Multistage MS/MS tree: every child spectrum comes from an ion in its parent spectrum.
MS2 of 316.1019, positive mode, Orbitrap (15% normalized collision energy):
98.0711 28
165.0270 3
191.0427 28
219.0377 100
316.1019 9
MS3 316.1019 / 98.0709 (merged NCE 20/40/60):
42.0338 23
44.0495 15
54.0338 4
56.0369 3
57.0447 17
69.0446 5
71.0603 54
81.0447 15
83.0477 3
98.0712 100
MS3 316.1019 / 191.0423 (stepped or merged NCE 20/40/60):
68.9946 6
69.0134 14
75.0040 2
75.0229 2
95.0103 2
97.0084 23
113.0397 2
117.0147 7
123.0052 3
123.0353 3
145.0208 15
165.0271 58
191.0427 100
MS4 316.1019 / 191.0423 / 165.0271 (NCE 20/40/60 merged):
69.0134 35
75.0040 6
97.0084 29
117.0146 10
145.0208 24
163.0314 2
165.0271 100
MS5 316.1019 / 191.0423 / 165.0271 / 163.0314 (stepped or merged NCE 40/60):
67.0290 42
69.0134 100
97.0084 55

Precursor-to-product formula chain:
C12H13F3N5O2+, minus C8H5F3N2O2 gives C4H8N3+
C12H13F3N5O2+, minus C5H7N3O gives C7H6F3N2O+, minus C2H2 gives C5H4F3N2O+
ADDUCT	[M+H]+
FORMULA	C12H12F3N5O2
SMILES	n1cc(NC(=O)C(C)n2nc(C(F)(F)F)ccc2=O)cn1C
